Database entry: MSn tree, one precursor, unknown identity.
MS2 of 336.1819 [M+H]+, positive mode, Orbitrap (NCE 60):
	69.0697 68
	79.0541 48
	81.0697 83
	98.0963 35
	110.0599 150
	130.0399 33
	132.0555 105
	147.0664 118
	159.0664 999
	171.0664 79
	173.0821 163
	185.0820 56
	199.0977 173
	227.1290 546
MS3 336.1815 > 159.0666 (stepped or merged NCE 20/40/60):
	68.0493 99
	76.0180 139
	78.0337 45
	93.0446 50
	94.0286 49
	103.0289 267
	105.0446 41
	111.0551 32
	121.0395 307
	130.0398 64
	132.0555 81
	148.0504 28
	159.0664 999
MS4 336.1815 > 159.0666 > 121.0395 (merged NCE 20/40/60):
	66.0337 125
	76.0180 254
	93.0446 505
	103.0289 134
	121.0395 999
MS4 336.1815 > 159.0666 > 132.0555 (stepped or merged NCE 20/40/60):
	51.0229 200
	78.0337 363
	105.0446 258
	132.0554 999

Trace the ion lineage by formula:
C19H22N5O+ -(C11H15NO)-> C8H7N4+ -(CHN)-> C7H6N3+
FORMULA: C19H21N5O
SMILES: Cc1cc(OCC2CCN(c3ncnc4ncccc34)CC2)ccn1
